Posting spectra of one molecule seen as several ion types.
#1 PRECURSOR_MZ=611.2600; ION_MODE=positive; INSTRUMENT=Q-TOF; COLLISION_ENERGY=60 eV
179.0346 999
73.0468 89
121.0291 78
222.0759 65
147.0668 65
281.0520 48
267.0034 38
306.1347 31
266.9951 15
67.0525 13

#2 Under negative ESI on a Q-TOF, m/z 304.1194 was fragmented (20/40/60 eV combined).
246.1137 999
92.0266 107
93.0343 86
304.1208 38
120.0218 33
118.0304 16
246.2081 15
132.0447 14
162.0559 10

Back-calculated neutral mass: 305.1264 from 611.2600 as [2M+H]+; 305.1267 from 304.1194 as [M-H]-.
FORMULA	C16H19NO5
FRAGMENTS	from the [2M+H]+ precursor, 306.1347 C16H20NO5+, 222.0759 C11H12NO4+, 179.0346 C9H7O4+, 121.0291 C7H5O2+
SMILES	O=C(O)COc1ccc(C(=O)N2CCOCC3(CC3)C2)cc1
